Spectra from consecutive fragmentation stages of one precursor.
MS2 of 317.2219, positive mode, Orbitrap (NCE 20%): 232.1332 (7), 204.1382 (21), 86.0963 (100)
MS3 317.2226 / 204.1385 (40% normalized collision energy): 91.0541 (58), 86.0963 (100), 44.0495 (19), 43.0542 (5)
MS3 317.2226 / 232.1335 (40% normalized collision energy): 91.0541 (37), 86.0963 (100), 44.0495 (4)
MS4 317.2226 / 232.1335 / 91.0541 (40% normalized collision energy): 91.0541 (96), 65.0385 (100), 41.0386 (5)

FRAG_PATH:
C19H29N2O2+, minus C6H11NO gives C13H18NO+
C19H29N2O2+, minus C5H11N gives C14H18NO2+, minus C7H11NO2 gives C7H7+
ADDUCT	[M+H]+
FORMULA	C19H28N2O2
SMILES	CC(C)CC(NC(=O)Cc1ccccc1)C(=O)N1CCCCC1
